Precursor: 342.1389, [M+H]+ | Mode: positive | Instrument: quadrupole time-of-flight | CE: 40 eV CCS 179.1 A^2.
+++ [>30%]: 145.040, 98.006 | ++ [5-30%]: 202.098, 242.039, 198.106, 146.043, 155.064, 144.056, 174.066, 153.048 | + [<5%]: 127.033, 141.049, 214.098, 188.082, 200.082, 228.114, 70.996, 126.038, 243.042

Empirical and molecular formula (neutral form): C17H19N5OS. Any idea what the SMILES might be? C1CN(Cc2cscn2)CCCN1C(=O)c1n[nH]c2ccccc12.
